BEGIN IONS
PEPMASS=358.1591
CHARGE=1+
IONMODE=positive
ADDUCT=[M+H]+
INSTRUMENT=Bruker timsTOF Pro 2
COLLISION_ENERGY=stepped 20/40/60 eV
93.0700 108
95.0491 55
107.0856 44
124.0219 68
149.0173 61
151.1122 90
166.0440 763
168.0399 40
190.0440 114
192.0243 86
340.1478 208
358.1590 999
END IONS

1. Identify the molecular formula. C19H23N3O2S
2. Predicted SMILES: O=C(CC12CC3CC(CC(O)(C3)C1)C2)Nc1cc(-c2cccs2)n[nH]1
